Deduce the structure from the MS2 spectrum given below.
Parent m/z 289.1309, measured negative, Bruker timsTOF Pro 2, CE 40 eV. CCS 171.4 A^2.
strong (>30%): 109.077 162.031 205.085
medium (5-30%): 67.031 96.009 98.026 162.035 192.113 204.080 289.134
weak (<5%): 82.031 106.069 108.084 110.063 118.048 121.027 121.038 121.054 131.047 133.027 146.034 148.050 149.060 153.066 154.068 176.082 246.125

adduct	[M-H]-
formula	C14H18N4O3
smiles	CCCn1cc(C(=O)N(C2CC2)C2CC(=O)NC2=O)cn1
name	N-cyclopropyl-N-(2,5-dioxopyrrolidin-3-yl)-1-propyl-1H-pyrazole-4-carboxamide
